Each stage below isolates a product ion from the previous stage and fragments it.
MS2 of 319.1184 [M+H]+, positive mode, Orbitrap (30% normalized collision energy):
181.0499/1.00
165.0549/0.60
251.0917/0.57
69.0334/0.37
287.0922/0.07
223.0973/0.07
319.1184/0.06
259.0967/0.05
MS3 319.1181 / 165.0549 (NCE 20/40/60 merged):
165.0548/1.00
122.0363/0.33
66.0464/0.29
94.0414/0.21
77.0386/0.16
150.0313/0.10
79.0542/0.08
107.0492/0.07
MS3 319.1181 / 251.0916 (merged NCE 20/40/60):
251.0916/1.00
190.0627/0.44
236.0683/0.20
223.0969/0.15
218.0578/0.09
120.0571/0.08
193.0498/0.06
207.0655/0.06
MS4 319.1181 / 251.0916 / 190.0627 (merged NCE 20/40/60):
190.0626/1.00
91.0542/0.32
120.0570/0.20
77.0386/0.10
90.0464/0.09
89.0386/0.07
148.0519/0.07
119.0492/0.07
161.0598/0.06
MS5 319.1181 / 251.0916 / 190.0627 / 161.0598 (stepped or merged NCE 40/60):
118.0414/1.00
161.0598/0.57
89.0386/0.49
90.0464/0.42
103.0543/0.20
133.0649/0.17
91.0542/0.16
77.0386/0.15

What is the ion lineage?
C17H19O6+, minus C8H10O3 gives C9H9O3+
C17H19O6+, minus C4H4O gives C13H15O5+, minus C2H5O2 gives C11H10O3+, minus CHO gives C10H9O2+
Q: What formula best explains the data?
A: C17H18O6
Q: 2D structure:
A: COC1=CC(=O)CC(C)C12Oc1cc(OC)cc(OC)c1C2=O
Q: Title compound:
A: Dechlorogriseofulvin
Q: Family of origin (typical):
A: Trichocomaceae
